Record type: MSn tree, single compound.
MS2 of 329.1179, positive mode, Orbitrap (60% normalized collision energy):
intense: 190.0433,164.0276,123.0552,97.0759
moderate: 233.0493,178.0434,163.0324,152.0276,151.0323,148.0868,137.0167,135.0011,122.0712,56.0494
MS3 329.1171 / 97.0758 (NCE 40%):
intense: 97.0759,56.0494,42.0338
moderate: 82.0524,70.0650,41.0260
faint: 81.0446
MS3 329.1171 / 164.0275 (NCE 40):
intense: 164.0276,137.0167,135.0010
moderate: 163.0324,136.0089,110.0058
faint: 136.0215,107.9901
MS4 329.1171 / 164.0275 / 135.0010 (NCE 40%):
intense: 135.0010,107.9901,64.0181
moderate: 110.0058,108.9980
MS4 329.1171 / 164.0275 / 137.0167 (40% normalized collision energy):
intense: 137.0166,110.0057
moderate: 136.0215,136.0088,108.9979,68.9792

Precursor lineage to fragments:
C15H17N6OS+, minus C10H8N4OS gives C5H9N2+
C15H17N6OS+, minus C8H11N3O gives C7H6N3S+, minus CH3N gives C6H3N2S+
C15H17N6OS+, minus C8H11N3O gives C7H6N3S+, minus CHN gives C6H5N2S+
Adduct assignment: [M+H]+. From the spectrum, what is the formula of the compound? C15H16N6OS. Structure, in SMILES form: Cc1cc(C(=O)NC2CN(c3ncnc4ccsc34)C2)n(C)n1.
